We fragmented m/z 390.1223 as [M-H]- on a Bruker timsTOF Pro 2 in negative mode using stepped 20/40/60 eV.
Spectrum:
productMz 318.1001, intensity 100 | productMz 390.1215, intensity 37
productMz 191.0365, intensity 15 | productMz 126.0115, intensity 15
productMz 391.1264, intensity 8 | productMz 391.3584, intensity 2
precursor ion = C19H21ClN3O4-
formula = C19H22ClN3O4
rdbe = 10
smiles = c1(Cl)ccccc1-n1ncc(C(=O)N(CCC(=O)O)C2CCOCC2)c1C
name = 3-{1-[1-(2-chlorophenyl)-5-methyl-1H-pyrazol-4-yl]-N-(oxan-4-yl)formamido}propanoic acid
